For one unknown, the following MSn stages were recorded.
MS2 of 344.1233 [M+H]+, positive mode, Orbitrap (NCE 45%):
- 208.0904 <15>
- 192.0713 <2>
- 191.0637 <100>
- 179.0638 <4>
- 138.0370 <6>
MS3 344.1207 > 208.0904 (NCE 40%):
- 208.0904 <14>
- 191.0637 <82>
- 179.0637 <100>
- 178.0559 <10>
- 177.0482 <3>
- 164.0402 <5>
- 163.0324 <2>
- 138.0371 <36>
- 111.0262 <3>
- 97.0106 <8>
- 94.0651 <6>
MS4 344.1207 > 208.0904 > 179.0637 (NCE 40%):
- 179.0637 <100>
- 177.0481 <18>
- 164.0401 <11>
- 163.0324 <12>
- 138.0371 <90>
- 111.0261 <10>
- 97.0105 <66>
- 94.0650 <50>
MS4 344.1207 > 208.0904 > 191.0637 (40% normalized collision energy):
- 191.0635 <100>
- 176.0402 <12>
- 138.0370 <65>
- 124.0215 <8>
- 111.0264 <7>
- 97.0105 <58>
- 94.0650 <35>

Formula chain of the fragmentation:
C18H19FN3OS+ -(C8H5FO)-> C10H14N3S+ -(CH3N)-> C9H11N2S+
C18H19FN3OS+ -(C8H5FO)-> C10H14N3S+ -(H3N)-> C10H11N2S+
Question: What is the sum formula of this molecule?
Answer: C18H18FN3OS
Question: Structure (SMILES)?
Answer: Cn1cc(-c2cccs2)nc1CCNC(=O)Cc1ccc(F)cc1
